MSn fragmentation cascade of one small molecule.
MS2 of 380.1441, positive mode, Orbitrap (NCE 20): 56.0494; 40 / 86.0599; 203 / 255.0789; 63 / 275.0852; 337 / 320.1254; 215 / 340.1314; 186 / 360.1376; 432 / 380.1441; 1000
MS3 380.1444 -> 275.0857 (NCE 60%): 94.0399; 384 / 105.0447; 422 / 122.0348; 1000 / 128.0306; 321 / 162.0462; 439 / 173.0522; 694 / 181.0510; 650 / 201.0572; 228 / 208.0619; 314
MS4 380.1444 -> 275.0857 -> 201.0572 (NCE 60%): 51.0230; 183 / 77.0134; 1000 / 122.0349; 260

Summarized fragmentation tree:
C16H17F3N7O+ -(C4H8FNO)-> C12H9F2N6+
Adduct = [M+H]+
Formula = C16H16F3N7O
Smiles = N#Cc1cnc(Nc2cc(NCC3CNCCO3)c(C(F)(F)F)cn2)cn1
